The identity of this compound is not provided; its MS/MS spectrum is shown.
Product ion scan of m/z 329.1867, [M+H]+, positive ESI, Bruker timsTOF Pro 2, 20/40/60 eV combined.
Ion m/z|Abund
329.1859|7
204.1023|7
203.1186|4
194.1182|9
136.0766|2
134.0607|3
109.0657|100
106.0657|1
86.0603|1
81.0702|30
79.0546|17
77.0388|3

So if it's [M+H]+, the molecule itself is 329.1867 - 1.0073 = 328.1794 Da.
At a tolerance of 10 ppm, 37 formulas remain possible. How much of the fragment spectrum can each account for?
C12H24N8OS +0.1 ppm, 100%
C19H24N2O3 +2.2 ppm, 100%
C13H25N6O2P +5.4 ppm, 100%
C12H21FN8O2 +6.9 ppm, 100%
C14H22F2N6O -8.8 ppm, 100%
Candidate C19H24N2O3 preferred (+2.2 ppm, RDBE 9); candidates such as C12H24N8OS achieve the same coverage only with more heteroatom kinds.
Fragment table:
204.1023 C12H14NO2+, loss of C7H11NO
194.1182 C11H16NO2+, loss of C8H9NO
109.0657 C7H9O+, loss of C12H16N2O2
81.0702 C6H9+, loss of C13H16N2O3
79.0546 C6H7+, loss of C13H18N2O3
Bond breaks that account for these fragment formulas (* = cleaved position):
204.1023 *CCCC(=O)N1CCOc2ccccc21
194.1182 *C(=O)CCCNC(=O)C1C2CCCC21
109.0657 *C(=O)C1C2CCCC21
81.0702 *C1C2CCCC12
Structure: c1cccc2c1N(C(=O)CCCNC(=O)C1C3CCCC31)CCO2 (C19H24N2O3).
